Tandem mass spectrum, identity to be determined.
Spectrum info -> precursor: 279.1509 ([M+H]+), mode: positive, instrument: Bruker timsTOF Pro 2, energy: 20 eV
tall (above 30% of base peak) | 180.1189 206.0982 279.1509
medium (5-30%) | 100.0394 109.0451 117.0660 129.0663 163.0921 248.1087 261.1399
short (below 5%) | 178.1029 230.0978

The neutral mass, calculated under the [M+H]+ assumption, is 279.1509 - 1.0073 = 278.1436 Da.
Candidate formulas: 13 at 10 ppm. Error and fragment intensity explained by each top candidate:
C15H19FN2O2 +2.0 ppm, 99%
C8H16F2N8O +7.6 ppm, 66%
C10H22N4O3S +8.5 ppm, 70%
Unlike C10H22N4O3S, C15H19FN2O2 can explain m/z 163.0921, namely as C11H12F+.
Chosen: C15H19FN2O2. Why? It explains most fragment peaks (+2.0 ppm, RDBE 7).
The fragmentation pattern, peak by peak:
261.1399 C15H18FN2O+, loss of water (H2O)
248.1087 C14H15FNO2+, loss of methylamine (CH5N)
206.0982 C12H13FNO+, loss of C3H7NO
180.1189 C11H15FN+, loss of C4H5NO2
100.0394 C4H6NO2+, loss of C11H14FN
Compound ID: 3-{2-[(4-fluorophenyl)methyl]pyrrolidin-1-yl}-N-methyl-3-oxopropanamide; molecular formula C15H19FN2O2; SMILES CNC(=O)CC(=O)N1CCCC1Cc1ccc(F)cc1
